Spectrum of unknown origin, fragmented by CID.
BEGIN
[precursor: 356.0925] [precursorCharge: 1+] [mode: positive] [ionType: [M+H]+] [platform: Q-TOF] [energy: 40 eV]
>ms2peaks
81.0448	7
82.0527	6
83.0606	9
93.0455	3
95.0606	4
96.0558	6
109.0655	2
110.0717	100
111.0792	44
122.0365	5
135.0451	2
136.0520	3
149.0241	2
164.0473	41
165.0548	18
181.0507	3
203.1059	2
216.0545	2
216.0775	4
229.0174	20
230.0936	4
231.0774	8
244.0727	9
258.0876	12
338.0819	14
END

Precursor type [M+H]+; M(neutral) = 356.0925 - 1.0073 = 355.0852 Da.
Taking C14H17N3O6S from the 110 candidates at 10 ppm (+4.0 ppm error, RDBE 8).
Subformula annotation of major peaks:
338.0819 C14H16N3O5S+, loss of water (H2O)
229.0174 C9H9O5S+, loss of C5H9N3O
165.0548 C9H9O3+, loss of C5H9N3O3S
111.0792 C7H11O+, loss of C7H7N3O5S
110.0717 C5H8N3+, loss of C9H10O6S
83.0606 C4H7N2+, loss of C10H11NO6S
81.0448 C4H5N2+, loss of C10H13NO6S
Substructure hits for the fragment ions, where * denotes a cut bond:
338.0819 *C(=O)c1cc(S(=O)(=O)N(C)c2ccn(C)n2)cc(OC)c1OC
229.0174 *C(=O)c1cc(S(*)(=O)=O)cc(OC)c1OC
165.0548 *C(=O)c1cc(*)cc(OC)c1OC
110.0717 *N(C)c1ccn(C)n1
Assigned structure COc1cc(S(=O)(=O)N(C)c2ccn(C)n2)cc(C(=O)O)c1OC; molecular formula C14H17N3O6S.
